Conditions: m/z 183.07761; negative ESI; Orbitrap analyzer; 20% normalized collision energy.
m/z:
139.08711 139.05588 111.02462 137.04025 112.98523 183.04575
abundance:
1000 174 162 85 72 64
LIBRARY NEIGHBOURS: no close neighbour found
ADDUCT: [M-H]-
NEUTRAL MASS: 184.0848
FORMULA: C8H12N2O3
PRECURSOR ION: C8H11N2O3-
RDBE: 4
